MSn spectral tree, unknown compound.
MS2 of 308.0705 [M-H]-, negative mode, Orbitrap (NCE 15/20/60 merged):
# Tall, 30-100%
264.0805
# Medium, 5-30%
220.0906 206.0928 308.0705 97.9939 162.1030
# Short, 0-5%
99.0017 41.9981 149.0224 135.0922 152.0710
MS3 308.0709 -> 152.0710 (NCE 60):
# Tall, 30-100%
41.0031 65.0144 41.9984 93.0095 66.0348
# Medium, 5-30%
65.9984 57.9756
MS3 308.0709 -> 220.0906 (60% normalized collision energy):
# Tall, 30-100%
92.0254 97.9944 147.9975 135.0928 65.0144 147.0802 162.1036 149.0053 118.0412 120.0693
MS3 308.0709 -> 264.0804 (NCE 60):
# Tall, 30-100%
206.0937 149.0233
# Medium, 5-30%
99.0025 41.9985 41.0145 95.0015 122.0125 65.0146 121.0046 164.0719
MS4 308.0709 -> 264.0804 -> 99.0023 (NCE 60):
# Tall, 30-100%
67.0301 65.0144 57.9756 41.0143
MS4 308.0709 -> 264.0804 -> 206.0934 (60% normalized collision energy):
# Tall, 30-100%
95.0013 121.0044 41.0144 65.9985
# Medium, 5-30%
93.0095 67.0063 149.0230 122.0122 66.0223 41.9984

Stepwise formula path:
C13H14N3O4S- -(C2O4)-> C11H14N3S-
C13H14N3O4S- -(CO2)-> C12H14N3O2S- -(C2H2S)-> C10H12N3O2-
Molecular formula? C13H15N3O4S. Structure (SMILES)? CC(C)CC(NC(=O)c1cnc2sccn2c1=O)C(=O)O.
